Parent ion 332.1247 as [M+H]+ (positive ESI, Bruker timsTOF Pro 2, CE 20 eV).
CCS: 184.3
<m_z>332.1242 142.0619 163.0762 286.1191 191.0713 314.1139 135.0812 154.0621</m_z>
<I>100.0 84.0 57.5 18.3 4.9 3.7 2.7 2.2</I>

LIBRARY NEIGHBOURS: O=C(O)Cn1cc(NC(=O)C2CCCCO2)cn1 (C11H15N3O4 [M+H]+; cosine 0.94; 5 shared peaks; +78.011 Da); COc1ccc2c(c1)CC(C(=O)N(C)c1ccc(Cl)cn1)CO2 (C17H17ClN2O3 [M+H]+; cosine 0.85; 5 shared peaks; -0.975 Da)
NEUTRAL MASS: 331.1168
FORMULA: C16H17N3O5
PRECURSOR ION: C16H18N3O5+
FRAGMENTS: 314.1139 C16H16N3O4+, 286.1191 C15H16N3O3+, 191.0713 C11H11O3+, 163.0762 C10H11O2+, 142.0619 C5H8N3O2+
RDBE: 10
SMILES: COc1ccc2c(c1)CC(C(=O)Nc1cnn(CC(=O)O)c1)CO2
NAME: 2-[4-(6-methoxy-3,4-dihydro-2H-1-benzopyran-3-amido)-1H-pyrazol-1-yl]acetic acid
